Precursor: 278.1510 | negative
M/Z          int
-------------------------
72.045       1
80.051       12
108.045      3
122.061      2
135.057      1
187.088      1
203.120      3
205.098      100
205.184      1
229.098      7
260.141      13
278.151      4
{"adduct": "[M-H]-", "neutral_mass": "279.1583", "formula": "C14H21N3O3", "fragments": "260.141 C14H18N3O2-, 205.098 C11H13N2O2-, 80.051 C5H6N-", "smiles": "CNC(=O)CC1(O)CCCN(C(=O)c2[nH]ccc2C)C1", "instrument": "Bruker timsTOF Pro 2", "collision_energy": "stepped 20/40/60 eV", "ccs": "165.2"}
